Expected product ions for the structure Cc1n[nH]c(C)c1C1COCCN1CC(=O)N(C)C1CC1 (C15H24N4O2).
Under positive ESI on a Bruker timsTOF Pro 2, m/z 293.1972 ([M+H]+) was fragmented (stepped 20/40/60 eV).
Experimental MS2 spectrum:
dominant (>30%): 109.0770,155.1187,194.1298,197.1295,293.1979
intermediate (5-30%): 84.0816,98.0610,123.0925,150.1035
minor (<5%): 112.0768,151.1112,176.1192
